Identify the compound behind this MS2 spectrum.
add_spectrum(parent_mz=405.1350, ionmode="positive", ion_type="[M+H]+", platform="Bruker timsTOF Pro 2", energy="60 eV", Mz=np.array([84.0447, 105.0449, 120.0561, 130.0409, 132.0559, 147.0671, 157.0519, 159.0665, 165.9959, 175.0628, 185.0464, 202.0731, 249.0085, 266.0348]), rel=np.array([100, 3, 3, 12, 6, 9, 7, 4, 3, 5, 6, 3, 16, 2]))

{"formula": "C17H20N6O4S", "smiles": "CC(C)(C)N1CC(NC(=O)c2ccc3c(c2)S(=O)(=O)Nc2ncnn2-3)CC1=O"}
